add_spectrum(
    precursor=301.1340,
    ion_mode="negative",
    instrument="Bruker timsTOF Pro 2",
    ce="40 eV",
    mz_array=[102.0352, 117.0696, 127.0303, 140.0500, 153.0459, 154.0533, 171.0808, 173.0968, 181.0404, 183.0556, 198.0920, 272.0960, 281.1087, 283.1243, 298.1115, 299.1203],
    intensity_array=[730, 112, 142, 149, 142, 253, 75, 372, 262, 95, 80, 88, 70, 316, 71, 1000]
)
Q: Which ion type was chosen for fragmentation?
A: [M-H]-
Q: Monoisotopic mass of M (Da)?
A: 302.1419
Q: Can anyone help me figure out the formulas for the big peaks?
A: 283.1243 C20H15N2-, 154.0533 C10H6N2-, 153.0459 C10H5N2-, 140.0500 C10H6N-, 102.0352 C7H4N-
Q: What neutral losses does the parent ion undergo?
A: H2O (water) to 283.1243
Q: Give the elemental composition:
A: C20H18N2O
Q: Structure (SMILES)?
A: N#Cc1cccc(C2(NC(=O)c3ccc4c(c3)CCC4)CC2)c1
